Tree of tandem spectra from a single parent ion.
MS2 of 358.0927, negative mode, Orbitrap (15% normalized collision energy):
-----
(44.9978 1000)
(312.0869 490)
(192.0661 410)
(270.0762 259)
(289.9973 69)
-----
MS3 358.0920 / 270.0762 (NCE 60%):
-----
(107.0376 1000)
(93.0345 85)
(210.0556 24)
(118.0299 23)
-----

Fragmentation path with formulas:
C18H16NO7-, minus C3H4O3 gives C15H12NO4-
{"adduct": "[M+HCOO]-", "formula": "C17H15NO5", "smiles": "CC(=O)Nc1ccc(OC2(C)OC(=O)c3ccccc3O2)cc1", "name": "Parcetasal"}
